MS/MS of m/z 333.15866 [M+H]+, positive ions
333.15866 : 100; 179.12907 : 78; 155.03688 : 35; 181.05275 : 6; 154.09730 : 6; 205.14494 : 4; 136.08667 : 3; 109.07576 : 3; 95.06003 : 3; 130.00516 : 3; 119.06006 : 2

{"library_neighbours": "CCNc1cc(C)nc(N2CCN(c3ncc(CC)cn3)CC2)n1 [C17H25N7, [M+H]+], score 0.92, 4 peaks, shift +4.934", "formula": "C16H21ClN6", "fragments": "205.14494 C11H17N4+; 181.05275 C9H10ClN2+; 179.12907 C9H15N4+; 155.03688 C7H8ClN2+; 136.08667 C7H10N3+", "smiles": "Cc1cc(N(C)C)nc(N2CCN(c3ccc(Cl)cn3)CC2)n1", "instrument": "Orbitrap ID-X", "collision_energy": "merged NCE 20/45/60"}
